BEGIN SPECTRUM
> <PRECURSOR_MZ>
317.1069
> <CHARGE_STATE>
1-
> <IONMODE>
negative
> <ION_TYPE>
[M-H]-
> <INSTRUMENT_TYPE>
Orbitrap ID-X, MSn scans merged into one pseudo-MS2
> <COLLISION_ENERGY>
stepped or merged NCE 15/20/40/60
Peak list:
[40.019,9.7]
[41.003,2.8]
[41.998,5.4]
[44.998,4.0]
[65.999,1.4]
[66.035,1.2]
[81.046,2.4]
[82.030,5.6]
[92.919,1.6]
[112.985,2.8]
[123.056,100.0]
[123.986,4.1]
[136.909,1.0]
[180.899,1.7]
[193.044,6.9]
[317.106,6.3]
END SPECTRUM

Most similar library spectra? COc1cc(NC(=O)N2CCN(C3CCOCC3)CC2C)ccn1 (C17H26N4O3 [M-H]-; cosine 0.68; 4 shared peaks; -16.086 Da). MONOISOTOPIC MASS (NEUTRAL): 318.1150. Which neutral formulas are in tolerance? C13H20FN2O4P (-0.9 ppm), C15H18N4O2S (-2.7 ppm), C9H23ClN4O4S (+4.2 ppm); 30 CHNOPSFCl formulas within 5 ppm. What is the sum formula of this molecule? C15H18N4O2S. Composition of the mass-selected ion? C15H17N4O2S-. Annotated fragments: 193.044 C9H9N2OS-, 123.056 C6H7N2O-, 40.019 C2H2N-. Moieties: urea; pyrrolidine; thiophene; pyrimidine. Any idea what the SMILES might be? Cc1cc(OC2CCN(C(=O)Nc3cccs3)C2)nc(C)n1.
